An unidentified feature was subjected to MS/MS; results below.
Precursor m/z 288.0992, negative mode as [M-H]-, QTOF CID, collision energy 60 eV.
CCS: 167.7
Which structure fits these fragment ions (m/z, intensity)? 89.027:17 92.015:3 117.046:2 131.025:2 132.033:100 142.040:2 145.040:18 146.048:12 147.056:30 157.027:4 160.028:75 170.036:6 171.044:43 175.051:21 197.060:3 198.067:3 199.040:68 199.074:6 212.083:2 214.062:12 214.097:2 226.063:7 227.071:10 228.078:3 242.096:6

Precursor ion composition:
C14H14N3O4-
What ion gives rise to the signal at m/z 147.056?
C8H7N2O-
What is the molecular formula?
C14H15N3O4
Note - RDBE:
9
What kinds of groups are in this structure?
carboxylic acid; amide; benzene ring; pyrrolidine; imidazole
Which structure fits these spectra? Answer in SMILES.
Cn1c(=O)[nH]c2ccc(C(=O)N3CCCC3C(=O)O)cc21
